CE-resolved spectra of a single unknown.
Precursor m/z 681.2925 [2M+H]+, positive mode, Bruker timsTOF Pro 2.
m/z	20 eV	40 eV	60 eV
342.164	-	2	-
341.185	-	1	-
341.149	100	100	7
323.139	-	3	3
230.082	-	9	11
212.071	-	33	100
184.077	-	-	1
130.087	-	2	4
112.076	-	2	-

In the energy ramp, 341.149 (C19H21N2O4+) starts as the base peak and 212.071 (C13H10NO2+) ends as it.
- Formula: C19H20N2O4
- SMILES: Cc1[nH]c(=O)c(C(=O)N2CCCC(C(=O)O)C2)cc1-c1ccccc1
